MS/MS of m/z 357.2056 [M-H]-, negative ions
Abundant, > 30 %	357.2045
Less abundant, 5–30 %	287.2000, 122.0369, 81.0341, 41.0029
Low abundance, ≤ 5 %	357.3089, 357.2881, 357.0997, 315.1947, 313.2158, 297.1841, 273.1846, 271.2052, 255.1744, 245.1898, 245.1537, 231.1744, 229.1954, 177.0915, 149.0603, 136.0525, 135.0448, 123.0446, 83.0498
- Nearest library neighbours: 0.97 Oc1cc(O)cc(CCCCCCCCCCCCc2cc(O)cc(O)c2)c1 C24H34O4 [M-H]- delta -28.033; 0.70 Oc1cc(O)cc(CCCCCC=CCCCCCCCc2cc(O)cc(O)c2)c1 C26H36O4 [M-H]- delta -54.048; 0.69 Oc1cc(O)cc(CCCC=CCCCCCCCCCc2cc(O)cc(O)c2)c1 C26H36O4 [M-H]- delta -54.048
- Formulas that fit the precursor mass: C15H27FN6O3 (0.0 ppm), C20H29F3O2 (+2.5 ppm), C22H30O4 (-4.3 ppm); 18 CHNOPSFCl formulas within 5 ppm
- Assigned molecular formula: C22H30O4
- What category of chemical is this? Benzenoids > Phenols > Benzenediols
- Which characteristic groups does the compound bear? phenol, benzene ring, long alkyl chain
- Write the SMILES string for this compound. Oc1cc(O)cc(CCCCCCCCCCc2cc(O)cc(O)c2)c1
- MS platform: Orbitrap ID-X
- Energy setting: stepped or merged NCE 20/60
